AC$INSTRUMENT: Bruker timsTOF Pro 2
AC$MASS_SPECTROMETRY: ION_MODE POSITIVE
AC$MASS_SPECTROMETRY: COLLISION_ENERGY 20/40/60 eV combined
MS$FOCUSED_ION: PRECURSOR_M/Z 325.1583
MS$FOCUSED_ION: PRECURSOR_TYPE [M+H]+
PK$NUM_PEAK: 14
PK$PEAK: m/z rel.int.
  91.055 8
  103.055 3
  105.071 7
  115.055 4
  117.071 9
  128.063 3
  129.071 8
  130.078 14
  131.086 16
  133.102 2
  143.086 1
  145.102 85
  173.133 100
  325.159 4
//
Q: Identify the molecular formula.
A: C16H24N2O3S
Q: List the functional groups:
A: amide, sulfonamide, benzene ring
Q: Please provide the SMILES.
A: CC(C)c1ccc(C2(C(=O)NCCS(N)(=O)=O)CCC2)cc1
Q: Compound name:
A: 1-[4-(propan-2-yl)phenyl]-N-(2-sulfamoylethyl)cyclobutane-1-carboxamide
